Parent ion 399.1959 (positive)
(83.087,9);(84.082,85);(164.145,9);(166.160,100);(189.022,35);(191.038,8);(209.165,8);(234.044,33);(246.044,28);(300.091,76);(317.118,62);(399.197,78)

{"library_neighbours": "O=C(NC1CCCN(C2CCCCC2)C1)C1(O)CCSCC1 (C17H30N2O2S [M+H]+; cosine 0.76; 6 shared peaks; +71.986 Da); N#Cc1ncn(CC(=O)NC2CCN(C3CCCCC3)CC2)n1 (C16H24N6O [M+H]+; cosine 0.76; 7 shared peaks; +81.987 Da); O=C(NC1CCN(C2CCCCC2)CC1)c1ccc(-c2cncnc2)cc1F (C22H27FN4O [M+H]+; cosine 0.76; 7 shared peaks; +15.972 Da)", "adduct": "[M+H]+", "formula": "C22H27ClN4O", "fragments": "317.118 C16H18ClN4O+; 300.091 C16H15ClN3O+; 189.022 C10H6ClN2+; 166.160 C11H20N+; 84.082 C5H10N+", "smiles": "O=C(NC1CCN(C2CCCCC2)CC1)c1ccnc(-c2ccc(Cl)cc2)n1", "name": "2-(4-chlorophenyl)-N-(1-cyclohexylpiperidin-4-yl)pyrimidine-4-carboxamide", "instrument": "Bruker timsTOF Pro 2", "collision_energy": "40 eV", "ccs": "206.8"}
